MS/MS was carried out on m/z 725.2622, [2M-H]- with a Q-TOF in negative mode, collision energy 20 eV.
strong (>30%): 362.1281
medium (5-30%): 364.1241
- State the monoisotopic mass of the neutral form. 363.1350
- State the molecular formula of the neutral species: C18H22ClN3O3
- Formula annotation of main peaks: 362.1281 C18H21ClN3O3-
